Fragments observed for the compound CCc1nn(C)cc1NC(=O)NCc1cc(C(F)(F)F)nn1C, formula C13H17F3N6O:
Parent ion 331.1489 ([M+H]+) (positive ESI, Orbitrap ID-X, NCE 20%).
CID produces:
low (0-5%): 145.0571 / 163.0479 / 174.0915
mid (5-30%): 113.0709
high (30-100%): 152.0817 / 331.1488
